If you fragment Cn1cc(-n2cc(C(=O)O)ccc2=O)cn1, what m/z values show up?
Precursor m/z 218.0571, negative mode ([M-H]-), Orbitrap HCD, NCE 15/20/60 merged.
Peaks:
41.9981: 0.023 CNO-,
105.0214: 0.147 C6H3NO-,
117.0456: 0.022,
119.0248: 0.031,
131.0484: 0.044 C7H5N3-,
132.0324: 0.060,
132.0564: 0.036 C7H6N3-,
144.0563: 0.025 C8H6N3-,
146.0721: 0.029 C8H8N3-,
147.0562: 0.049,
158.0357: 0.034 C8H4N3O-,
159.0435: 0.034 C8H5N3O-,
160.0514: 0.020 C8H6N3O-,
174.0670: 1.000 C9H8N3O-,
218.0568: 0.369 C10H8N3O3-
